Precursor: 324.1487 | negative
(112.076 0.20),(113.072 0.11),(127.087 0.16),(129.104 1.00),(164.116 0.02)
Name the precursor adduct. [M-H]-. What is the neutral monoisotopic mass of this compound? 325.1557. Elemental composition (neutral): C16H24ClN3O2. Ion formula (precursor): C16H23ClN3O2-. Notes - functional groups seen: amide; urea; benzene ring; aryl chloride. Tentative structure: CCCNC(=O)C(C)NC(=O)NC(CC)c1ccc(Cl)cc1. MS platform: Bruker timsTOF Pro 2. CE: 60 eV. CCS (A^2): 180.2.
